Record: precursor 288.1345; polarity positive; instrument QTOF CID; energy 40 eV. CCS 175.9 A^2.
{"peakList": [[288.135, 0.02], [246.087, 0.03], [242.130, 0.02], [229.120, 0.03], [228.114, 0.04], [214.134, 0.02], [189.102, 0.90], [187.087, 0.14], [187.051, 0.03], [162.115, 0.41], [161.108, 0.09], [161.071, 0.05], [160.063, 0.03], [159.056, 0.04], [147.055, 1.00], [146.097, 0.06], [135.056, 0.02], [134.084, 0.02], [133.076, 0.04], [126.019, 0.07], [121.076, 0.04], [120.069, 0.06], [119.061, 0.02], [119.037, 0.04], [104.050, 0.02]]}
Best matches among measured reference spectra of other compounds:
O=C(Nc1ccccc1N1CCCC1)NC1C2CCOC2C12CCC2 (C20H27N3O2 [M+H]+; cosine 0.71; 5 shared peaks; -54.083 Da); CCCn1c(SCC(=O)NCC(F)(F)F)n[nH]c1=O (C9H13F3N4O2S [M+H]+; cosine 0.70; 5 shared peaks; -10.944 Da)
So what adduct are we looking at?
[M+H]+
So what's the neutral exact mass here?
287.1270
Candidate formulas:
C15H17N3O3 (+0.8 ppm), C13H14FN7 (-7.8 ppm), C7H22ClN7OS (-8.0 ppm); 28 CHNOPSFCl formulas within 10 ppm
Which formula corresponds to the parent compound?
C15H17N3O3
Product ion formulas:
189.102 C11H13N2O+, 162.115 C10H14N2+, 147.055 C8H7N2O+
Elucidated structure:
O=C(Nc1cccc(N2CCCC2)c1)c1cc(CO)on1
Structure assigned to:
5-(hydroxymethyl)-N-[3-(pyrrolidin-1-yl)phenyl]-1,2-oxazole-3-carboxamide
